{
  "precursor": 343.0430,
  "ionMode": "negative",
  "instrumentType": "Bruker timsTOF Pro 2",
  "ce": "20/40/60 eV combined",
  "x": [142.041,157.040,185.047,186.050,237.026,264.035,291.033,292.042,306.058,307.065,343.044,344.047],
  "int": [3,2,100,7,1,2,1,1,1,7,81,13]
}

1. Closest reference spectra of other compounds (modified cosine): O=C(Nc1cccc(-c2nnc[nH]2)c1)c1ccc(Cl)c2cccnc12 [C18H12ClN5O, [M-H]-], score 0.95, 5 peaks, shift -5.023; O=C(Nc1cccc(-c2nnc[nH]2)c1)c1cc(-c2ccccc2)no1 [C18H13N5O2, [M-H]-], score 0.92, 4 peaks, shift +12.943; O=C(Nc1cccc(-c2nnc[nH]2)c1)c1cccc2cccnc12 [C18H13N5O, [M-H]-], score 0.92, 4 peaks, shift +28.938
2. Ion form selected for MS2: [M-H]-
3. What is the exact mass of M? 344.0499
4. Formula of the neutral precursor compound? C16H13ClN4OS
5. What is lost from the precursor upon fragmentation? ClH (hydrogen chloride) to 307.065
6. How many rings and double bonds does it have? 12
7. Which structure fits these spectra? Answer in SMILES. CSc1ccc(Cl)c(C(=O)Nc2cccc(-c3nnc[nH]3)c2)c1
8. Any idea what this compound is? 2-chloro-5-(methylsulfanyl)-N-[3-(4H-1,2,4-triazol-3-yl)phenyl]benzamide
